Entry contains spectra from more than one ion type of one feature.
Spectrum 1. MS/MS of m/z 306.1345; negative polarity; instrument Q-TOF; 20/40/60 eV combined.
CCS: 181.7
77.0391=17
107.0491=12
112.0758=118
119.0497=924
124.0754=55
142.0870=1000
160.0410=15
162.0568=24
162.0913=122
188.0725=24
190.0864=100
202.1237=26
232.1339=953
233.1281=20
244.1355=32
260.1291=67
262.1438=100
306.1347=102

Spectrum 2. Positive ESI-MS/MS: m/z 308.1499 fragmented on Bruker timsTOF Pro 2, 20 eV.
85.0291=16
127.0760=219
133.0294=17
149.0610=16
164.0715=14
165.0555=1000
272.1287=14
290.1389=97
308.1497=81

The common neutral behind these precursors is 307.1418 from 306.1345 as [M-H]-, 307.1426 from 308.1499 as [M+H]+.
Formula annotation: C16H21NO5. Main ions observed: from the [M+H]+ precursor, 290.1389 C16H20NO4+, 165.0555 C9H9O3+, 127.0760 C7H11O2+. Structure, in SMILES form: COc1ccc(CNC(=O)CCC2CCCO2)cc1C(=O)O.
